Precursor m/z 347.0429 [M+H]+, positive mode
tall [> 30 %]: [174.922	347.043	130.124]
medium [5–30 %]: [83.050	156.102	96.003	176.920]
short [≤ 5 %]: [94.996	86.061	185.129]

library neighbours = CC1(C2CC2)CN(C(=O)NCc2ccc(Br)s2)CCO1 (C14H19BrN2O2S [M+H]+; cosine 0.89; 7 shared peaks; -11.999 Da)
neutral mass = 346.0351
formula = C13H19BrN2O2S
precursor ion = C13H20BrN2O2S+
fragments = 174.922 C5H4BrS+; 156.102 C8H14NO2+; 130.124 C7H16NO+; 96.003 C5H4S+; 83.050 C5H7O+
smiles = CCN(CC1CCOC1)C(=O)NCc1cc(Br)cs1
instrument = Bruker timsTOF Pro 2
collision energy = stepped 20/40/60 eV
ccs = 171.5
